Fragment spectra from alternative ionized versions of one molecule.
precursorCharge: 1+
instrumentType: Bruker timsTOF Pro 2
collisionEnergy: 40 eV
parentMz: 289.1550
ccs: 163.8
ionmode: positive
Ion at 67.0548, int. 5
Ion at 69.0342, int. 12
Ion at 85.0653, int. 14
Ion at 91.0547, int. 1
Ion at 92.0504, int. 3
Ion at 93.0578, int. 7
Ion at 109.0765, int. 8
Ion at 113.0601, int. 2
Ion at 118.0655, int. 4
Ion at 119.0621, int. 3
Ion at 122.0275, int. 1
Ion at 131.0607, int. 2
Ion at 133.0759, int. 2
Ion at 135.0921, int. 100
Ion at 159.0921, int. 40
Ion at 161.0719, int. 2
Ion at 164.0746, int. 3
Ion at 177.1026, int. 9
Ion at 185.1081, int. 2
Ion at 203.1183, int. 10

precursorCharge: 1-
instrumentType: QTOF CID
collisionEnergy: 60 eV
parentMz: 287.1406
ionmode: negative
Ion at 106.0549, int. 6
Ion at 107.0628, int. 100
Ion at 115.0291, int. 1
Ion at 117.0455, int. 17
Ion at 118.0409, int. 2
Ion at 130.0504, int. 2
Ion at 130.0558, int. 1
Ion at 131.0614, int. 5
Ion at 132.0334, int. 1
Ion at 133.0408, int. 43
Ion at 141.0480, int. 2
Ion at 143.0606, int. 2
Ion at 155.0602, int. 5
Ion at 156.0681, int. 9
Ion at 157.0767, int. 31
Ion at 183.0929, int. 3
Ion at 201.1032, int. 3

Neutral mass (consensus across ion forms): 288.1477 from 289.1550 as [M+H]+; 288.1479 from 287.1406 as [M-H]-
Empirical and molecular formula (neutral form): C16H20N2O3
What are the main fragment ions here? from the [M-H]- precursor, 156.0681 C7H10NO3-; 133.0408 C7H5N2O-; 117.0455 C7H5N2-; 107.0628 C6H7N2-; 106.0549 C6H6N2-
Name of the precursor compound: 4-methyl-5-(oxane-3-carbonyl)-2,3,4,5-tetrahydro-1H-1,5-benzodiazepin-2-one
What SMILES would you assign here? CC1CC(=O)Nc2ccccc2N1C(=O)C1CCCOC1
